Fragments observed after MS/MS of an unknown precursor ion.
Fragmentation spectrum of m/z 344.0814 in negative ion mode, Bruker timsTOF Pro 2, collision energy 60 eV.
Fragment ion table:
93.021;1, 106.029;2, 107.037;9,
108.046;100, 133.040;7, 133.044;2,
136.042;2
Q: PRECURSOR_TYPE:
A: [M-H]-
Q: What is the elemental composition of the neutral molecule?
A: C17H16ClN3O3
Q: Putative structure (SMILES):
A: Cc1cc(=O)[nH]cc1C(=O)NC1CCN(c2ccccc2Cl)C1=O
